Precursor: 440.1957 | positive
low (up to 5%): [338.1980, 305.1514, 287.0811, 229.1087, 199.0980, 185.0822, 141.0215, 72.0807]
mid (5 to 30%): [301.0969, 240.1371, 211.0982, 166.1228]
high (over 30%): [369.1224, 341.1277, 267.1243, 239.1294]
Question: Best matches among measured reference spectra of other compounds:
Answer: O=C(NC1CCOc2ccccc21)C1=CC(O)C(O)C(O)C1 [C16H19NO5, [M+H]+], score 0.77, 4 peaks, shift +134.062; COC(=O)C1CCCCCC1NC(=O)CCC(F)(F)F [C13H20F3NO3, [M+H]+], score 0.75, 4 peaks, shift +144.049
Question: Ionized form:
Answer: [M+H]+
Question: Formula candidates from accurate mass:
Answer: C22H26ClN7O (-0.7 ppm), C17H23F2N9O3 (-1.7 ppm), C14H32F2N3O8P (-2.5 ppm), C18H27FN7O3P (-2.9 ppm), C14H33Cl2F2N7S (+4.8 ppm); 78 CHNOPSFCl formulas within 5 ppm
Question: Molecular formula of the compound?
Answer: C22H26ClN7O
Question: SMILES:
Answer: O=C(C1CCCN(c2ccc3[nH]c(C4(n5cc(Cl)cn5)CC4)nc3n2)C1)N1CCCC1
Question: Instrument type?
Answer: Orbitrap ID-X
Question: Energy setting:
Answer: NCE 45%
